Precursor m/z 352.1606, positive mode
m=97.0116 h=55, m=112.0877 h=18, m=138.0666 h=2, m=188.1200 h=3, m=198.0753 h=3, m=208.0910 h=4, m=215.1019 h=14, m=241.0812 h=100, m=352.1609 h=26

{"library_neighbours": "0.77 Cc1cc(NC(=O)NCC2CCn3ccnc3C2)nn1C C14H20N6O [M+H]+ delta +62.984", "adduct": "[M+H]+", "candidate_formulas": "C10H22ClN9O3 (-0.3 ppm), C8H24ClF2N9S (+0.4 ppm), C16H22FN5OS (+1.2 ppm), C13H26FN5OS2 (-8.4 ppm); 51 CHNOPSFCl formulas within 10 ppm", "formula": "C16H22FN5OS", "fragments": "241.0812 C11H14FN2OS+; 215.1019 C10H16FN2S+; 198.0753 C10H13FNS+; 112.0877 C5H10N3+", "smiles": "O=C(NCCn1cccn1)NCC1CC(F)CN1Cc1cccs1", "instrument": "Bruker timsTOF Pro 2", "collision_energy": "20 eV", "ccs": "179.3"}
